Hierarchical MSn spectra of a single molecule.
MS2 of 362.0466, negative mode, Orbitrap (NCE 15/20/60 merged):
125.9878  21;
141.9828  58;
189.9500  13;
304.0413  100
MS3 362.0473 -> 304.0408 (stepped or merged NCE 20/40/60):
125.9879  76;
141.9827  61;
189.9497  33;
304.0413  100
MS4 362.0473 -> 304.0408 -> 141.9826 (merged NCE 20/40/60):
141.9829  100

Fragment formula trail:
C14H17ClNO6S- -(C2H2O2)-> C12H15ClNO4S-
Which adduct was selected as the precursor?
[M-H]-
What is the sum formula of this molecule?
C14H18ClNO6S
Assigned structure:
COC1CC(N(C)S(=O)(=O)c2ccc(OCC(=O)O)c(Cl)c2)C1
